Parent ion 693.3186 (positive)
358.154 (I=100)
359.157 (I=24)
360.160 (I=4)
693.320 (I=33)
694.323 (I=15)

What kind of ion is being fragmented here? [2M+Na]+
Which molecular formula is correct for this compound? C17H22FN3O3
Instrument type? Bruker timsTOF Pro 2
Collision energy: 20 eV
Collision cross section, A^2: 258.4
